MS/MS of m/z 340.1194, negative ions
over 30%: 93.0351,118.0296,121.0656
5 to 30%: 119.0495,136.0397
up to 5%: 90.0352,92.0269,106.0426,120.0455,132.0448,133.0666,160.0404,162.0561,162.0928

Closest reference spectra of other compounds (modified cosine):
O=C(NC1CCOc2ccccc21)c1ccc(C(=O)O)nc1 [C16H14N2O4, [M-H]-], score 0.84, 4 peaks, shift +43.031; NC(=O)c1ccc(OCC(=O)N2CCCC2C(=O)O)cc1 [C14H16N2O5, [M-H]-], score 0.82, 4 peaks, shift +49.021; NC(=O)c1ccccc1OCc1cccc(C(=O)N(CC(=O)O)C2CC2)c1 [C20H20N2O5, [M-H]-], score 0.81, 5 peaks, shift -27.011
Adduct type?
[M-H]-
Determine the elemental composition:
C19H19NO5
DBE:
11
Which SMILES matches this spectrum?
Cc1cccc2c1CC(NC(=O)c1ccc(OCC(=O)O)cc1)CO2
Identity:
2-{4-[(5-methyl-3,4-dihydro-2H-1-benzopyran-3-yl)carbamoyl]phenoxy}acetic acid
Which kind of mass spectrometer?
Bruker timsTOF Pro 2
Energy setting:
60 eV
CCS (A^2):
198.7
